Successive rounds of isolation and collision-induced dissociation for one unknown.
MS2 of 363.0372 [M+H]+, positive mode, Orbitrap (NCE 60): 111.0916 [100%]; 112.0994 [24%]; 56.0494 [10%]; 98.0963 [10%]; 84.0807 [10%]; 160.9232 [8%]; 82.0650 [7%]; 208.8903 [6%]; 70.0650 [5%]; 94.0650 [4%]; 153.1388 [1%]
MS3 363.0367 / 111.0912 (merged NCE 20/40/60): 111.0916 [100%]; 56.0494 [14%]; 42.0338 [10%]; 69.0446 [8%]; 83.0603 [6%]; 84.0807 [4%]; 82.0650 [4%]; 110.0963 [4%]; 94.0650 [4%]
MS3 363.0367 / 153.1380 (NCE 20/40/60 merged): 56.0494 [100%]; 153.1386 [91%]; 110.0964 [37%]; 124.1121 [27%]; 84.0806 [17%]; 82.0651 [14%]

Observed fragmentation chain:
C13H20BrN2O3S+, minus C7H9BrO3S gives C6H11N2+
C13H20BrN2O3S+, minus C4H3BrO3S gives C9H17N2+
Question: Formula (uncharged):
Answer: C13H19BrN2O3S
Question: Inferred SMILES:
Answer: CC1CC(N2CCCC2)CN1S(=O)(=O)c1occc1Br
